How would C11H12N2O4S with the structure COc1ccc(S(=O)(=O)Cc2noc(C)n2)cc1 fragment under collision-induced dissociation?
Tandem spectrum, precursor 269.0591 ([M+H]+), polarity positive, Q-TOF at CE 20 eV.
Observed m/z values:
# Strong [over 30%]
108.058 [C7H8O+] 163.087
# Medium [5 to 30%]
121.065 136.076 148.064 155.016 [C7H7O2S+] 269.060 [C11H13N2O4S+]
# Weak [up to 5%]
97.040 [C4H5N2O+] 98.048 [C4H6N2O+] 132.069 164.071
CCS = 157.8
